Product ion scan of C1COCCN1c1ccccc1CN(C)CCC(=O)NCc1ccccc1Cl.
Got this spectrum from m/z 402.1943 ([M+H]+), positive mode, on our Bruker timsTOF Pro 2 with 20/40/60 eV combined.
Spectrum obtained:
strong (>30%): 176.1078
medium (5-30%): 118.0654 146.0969 148.1126
weak (<5%): 91.0542 120.0812 131.0733 402.1947
CCS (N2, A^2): 192.4
